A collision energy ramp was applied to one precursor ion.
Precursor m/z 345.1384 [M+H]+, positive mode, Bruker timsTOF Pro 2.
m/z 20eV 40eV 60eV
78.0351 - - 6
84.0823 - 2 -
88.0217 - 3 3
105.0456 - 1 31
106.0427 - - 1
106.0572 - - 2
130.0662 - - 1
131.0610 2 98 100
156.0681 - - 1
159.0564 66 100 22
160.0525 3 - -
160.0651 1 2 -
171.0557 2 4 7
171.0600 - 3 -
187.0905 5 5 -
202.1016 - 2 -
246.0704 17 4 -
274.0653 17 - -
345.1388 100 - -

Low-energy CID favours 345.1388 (C17H21N4O2S+), whereas high-energy CID favours 131.0610 (C8H7N2+).
Question: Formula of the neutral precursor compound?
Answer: C17H20N4O2S
Question: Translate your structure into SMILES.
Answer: O=C(C1CSCN1C(=O)Cc1cn2ccccc2n1)N1CCCC1
Question: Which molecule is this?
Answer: 2-{imidazo[1,2-a]pyridin-2-yl}-1-[4-(pyrrolidine-1-carbonyl)-1,3-thiazolidin-3-yl]ethan-1-one
